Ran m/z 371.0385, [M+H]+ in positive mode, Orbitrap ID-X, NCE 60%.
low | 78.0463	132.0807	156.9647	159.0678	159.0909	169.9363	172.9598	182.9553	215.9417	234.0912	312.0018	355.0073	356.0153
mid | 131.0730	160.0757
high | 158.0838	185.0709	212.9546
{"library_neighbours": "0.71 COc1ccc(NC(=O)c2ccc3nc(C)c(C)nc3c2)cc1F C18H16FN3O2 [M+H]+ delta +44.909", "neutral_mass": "370.0317", "formula": "C18H15BrN2O2", "rdbe": "12", "smiles": "COc1ccc(Br)cc1C(=O)Nc1cccc2nc(C)ccc12"}
